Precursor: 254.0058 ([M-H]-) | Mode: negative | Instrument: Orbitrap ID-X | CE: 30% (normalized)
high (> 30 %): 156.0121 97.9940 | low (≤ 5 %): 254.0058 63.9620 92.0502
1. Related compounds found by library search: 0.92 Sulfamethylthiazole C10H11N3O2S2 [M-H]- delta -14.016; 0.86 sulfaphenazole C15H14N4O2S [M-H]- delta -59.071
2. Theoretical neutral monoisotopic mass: 255.0136
3. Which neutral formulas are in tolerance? C9H9N3O2S2 (-2.1 ppm), C5H9ClF3NO5 (+3.7 ppm), C8H9Cl2F2N3 (-4.2 ppm); 17 CHNOPSFCl formulas within 5 ppm
4. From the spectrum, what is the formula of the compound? C9H9N3O2S2
5. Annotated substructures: aniline nitrogen; sulfonamide; benzene ring; thiazole
6. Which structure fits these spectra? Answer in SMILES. c1cc(N)ccc1S(=O)(=O)Nc1nccs1
7. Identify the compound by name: sulfathiazole
